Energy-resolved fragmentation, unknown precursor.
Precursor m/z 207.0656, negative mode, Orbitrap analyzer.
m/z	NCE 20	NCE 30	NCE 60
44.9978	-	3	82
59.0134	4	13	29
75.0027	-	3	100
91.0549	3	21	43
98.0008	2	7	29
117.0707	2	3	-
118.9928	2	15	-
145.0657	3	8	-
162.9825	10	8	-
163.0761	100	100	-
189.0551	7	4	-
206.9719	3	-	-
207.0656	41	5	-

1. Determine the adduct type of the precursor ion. [M-H]-
2. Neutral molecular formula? C11H12O4
3. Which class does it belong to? Phenylpropanoids and polyketides / Phenylpropanoic acids
4. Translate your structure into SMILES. c1ccccc1CC(CC(=O)O)C(=O)O
5. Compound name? 2-benzylsuccinic acid
